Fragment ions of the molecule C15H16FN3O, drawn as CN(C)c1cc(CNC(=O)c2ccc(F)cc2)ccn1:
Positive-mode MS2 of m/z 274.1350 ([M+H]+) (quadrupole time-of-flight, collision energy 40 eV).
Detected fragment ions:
274.136 [19] (C15H17FN3O+)
231.093 [8] (C13H12FN2O+)
151.111 [26]
150.103 [11]
136.100 [39]
136.088 [34]
135.093 [25]
123.093 [18]
123.025 [100] (C7H4FO+)
120.069 [18] (C7H8N2+)
119.061 [7]
107.073 [7] (C7H9N+)
107.061 [9]
106.066 [13]
95.030 [18] (C6H4F+)
94.066 [9]
